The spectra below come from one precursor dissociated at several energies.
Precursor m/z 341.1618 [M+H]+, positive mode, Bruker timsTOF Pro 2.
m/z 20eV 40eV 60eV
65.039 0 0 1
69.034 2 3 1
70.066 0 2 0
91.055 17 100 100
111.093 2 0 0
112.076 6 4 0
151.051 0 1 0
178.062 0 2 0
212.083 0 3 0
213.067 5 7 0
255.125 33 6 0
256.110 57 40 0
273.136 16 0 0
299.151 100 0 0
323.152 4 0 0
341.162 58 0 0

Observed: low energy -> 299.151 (C16H19N4O2+) base peak; high energy -> 91.055 (C7H7+) base peak.
{"fragments": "299.151 C16H19N4O2+, 273.136 C14H17N4O2+, 256.110 C14H14N3O2+, 255.125 C14H15N4O+, 91.055 C7H7+", "formula": "C18H20N4O3", "smiles": "CC1CC(=O)NCCN1C(=O)c1ccc(=O)n(Cc2ccccc2)n1", "name": "1-(1-benzyl-6-oxo-1,6-dihydropyridazine-3-carbonyl)-7-methyl-1,4-diazepan-5-one"}
